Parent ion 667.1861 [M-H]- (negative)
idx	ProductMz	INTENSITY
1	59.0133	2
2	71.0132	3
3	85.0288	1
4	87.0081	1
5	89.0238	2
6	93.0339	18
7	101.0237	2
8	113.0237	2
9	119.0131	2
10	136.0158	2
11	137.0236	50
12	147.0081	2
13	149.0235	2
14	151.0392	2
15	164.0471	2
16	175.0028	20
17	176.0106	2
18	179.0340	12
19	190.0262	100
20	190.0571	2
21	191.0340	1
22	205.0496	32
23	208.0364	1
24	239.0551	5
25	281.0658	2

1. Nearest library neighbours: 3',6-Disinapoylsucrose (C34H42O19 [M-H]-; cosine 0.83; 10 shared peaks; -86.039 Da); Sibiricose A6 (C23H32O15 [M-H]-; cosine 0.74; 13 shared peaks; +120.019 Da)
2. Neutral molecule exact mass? 668.1952
3. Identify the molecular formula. C30H36O17
4. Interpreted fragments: 205.0496 C11H9O4-; 190.0262 C10H6O4-; 137.0236 C7H5O3-
5. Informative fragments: 179.0340 = caffeate; 59.0133 = acetate or sugar cross-ring ion
6. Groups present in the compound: ester, phenol, alcohol, methoxy, glycoside, benzene ring
7. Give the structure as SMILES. COc1cc(C=CC(=O)OC2C(O)C(CO)OC2(CO)OC2OC(COC(=O)c3ccc(O)cc3)C(O)C(O)C2O)cc(OC)c1O
8. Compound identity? Tenuifoliside B
9. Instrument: Orbitrap ID-X
10. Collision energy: NCE 60%
